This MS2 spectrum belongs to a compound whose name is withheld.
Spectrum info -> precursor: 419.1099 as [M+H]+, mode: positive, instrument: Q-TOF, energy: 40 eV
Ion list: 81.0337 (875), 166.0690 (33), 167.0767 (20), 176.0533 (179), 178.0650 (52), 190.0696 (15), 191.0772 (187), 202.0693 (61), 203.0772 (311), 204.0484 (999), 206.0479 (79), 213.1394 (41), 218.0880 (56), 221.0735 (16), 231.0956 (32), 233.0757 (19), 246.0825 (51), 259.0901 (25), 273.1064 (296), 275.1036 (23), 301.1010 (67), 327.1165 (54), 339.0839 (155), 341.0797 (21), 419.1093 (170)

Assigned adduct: [M+H]+. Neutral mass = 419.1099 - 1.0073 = 418.1026 Da.
Of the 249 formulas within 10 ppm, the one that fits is C20H22N2O4S2 (+1.3 ppm, RDBE 11).
What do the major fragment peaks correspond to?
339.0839 C15H19N2O3S2+, loss of C5H4O
301.1010 C16H17N2O2S+, loss of C4H6O2S
273.1064 C15H17N2OS+, loss of C5H6O3S
218.0880 C12H14N2S+, loss of C8H9O4S
204.0484 C11H10NOS+, loss of C9H13NO3S
176.0533 C10H10NS+, loss of C10H13NO4S
81.0337 C5H5O+, loss of C15H18N2O3S2
Final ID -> Cc1cc(C)c2c(C)c(C(=O)N(Cc3ccco3)C3CCS(=O)(=O)C3)sc2n1 | C20H22N2O4S2
